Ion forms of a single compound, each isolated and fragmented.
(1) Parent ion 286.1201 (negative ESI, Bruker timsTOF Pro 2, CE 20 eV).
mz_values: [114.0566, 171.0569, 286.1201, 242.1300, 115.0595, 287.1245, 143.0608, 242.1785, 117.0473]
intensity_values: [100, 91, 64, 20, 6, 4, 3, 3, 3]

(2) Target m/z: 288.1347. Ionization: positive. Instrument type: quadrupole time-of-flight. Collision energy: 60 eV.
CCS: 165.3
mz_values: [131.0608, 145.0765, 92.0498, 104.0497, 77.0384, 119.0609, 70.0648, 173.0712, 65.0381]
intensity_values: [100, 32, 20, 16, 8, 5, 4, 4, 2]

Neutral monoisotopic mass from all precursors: 287.1274 from 286.1201 as [M-H]-; 287.1274 from 288.1347 as [M+H]+.
What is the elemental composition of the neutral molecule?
C15H17N3O3
Main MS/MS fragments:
from the [M-H]- precursor, 242.1300 C14H16N3O-; 171.0569 C10H7N2O-; 114.0566 C5H8NO2-
Any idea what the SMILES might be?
O=C(O)C1CCCN1C(=O)CCc1nc2ccccc2[nH]1
